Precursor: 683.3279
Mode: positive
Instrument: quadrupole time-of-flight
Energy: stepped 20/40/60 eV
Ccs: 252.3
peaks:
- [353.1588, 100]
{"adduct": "[2M+Na]+", "formula": "C17H22N4O3", "fragments": "353.1588 C17H22N4NaO3+"}
